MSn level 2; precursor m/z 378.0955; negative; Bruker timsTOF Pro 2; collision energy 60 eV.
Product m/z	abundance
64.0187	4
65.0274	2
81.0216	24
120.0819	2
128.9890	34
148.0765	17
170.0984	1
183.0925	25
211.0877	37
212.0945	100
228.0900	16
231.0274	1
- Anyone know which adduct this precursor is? [M-H]-
- Neutral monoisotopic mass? 379.1024
- Candidate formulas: C17H21N3O3S2 (+0.9 ppm), C14H19F6NO2S (-3.4 ppm), C17H14ClN9 (-8.7 ppm); 131 CHNOPSFCl formulas within 10 ppm
- Which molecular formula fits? C17H21N3O3S2
- What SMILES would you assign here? Cc1ccc(NC(=O)c2cc(S(=O)(=O)N3CCSCC3)c[nH]2)cc1C
